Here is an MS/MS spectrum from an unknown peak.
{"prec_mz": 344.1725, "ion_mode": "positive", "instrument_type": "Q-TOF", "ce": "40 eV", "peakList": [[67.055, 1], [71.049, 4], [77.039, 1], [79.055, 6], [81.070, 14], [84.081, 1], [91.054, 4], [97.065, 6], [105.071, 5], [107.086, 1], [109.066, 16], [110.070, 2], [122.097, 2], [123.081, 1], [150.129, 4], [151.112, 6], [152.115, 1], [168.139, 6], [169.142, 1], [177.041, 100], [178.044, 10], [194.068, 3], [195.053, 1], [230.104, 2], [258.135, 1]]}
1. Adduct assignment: [M+H]+
2. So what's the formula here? C17H21N5O3
3. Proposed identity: 6-methyl-3-[1-(oxolan-2-yl)-2-azaspiro[3.3]heptane-2-carbonyl]-1H,6H,7H-pyrazolo[4,3-d]pyrimidin-7-one
4. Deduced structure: Cn1cnc2c(C(=O)N3CC4(CCC4)C3C3CCCO3)n[nH]c2c1=O
